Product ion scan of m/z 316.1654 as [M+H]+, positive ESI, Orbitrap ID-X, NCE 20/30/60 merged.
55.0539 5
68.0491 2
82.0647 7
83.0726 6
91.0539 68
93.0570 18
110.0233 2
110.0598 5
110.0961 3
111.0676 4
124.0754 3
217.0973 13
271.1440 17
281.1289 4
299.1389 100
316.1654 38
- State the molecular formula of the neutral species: C17H21N3O3
- What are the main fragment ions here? 299.1389 C17H19N2O3+; 93.0570 C6H7N+; 91.0539 C7H7+
- Which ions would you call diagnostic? 91.0539 = benzyl/tropylium
- List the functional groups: amide, imide, tertiary amine, benzene ring, piperidine
- Translate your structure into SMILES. NC(=O)C1CCN(C2CC(=O)N(Cc3ccccc3)C2=O)CC1
